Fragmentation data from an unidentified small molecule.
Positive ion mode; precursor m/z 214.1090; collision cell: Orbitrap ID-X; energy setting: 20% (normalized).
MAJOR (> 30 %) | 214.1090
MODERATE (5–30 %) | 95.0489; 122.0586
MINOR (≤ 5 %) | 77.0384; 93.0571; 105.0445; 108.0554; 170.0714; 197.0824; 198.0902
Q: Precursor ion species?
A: [M+H]+
Q: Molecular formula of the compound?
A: C11H11N5
Q: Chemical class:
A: Pyridines and derivatives / Aminopyridines and derivatives
Q: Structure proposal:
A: Nc1ccc(N=Nc2ccccc2)c(N)n1
Q: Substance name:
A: phenazopyridine
